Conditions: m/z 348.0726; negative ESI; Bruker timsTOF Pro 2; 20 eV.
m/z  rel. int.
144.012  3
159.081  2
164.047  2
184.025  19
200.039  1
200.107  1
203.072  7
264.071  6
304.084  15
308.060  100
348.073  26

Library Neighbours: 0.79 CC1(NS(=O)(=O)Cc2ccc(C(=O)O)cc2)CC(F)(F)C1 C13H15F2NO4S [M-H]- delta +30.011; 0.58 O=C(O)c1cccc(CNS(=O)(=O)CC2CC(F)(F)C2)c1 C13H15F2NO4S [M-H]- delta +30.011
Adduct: [M-H]-
Formula: C14H17F2NO5S
Smiles: COCc1cc(C(=O)O)cc(S(=O)(=O)NC2(C)CC(F)(F)C2)c1
Name: 3-[(3,3-difluoro-1-methylcyclobutyl)sulfamoyl]-5-(methoxymethyl)benzoic acid
